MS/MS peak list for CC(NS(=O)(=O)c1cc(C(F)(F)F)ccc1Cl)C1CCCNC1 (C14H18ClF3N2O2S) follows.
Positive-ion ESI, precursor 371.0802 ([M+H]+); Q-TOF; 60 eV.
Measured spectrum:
S, > 30 % | 178.988
M, 5–30 % | 82.066, 83.074, 84.082, 96.082, 112.113, 206.993
W, ≤ 5 % | 70.066, 81.071, 83.087, 95.086, 144.020, 242.950
